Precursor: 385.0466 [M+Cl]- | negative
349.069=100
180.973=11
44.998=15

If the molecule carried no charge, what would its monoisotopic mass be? 350.0770. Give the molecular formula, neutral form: C13H19FN2O4S2. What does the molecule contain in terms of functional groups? sulfonamide; benzene ring; piperidine; aryl fluoride. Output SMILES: c1(S(=O)(=O)N2CCCC(NS(C)(=O)=O)C2)ccc(C)c(F)c1. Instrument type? Orbitrap ID-X. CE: NCE 15.
